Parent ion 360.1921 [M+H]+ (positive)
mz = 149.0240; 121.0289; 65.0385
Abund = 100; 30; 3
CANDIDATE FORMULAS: C10H27FN7O4P (+0.6 ppm), C19H25N3O4 (+0.9 ppm), C17H27F2N3OS (+1.5 ppm), C19H26ClN5 (-7.9 ppm), C16H29N3O4S (-8.5 ppm); 49 CHNOPSFCl formulas within 10 ppm
FORMULA: C19H25N3O4
SMILES: O=C(NCCC1CCNC1)C1CCCN1C(=O)c1ccc2c(c1)OCO2
INSTRUMENT: Bruker timsTOF Pro 2
COLLISION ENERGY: 60 eV
CCS: 185.8
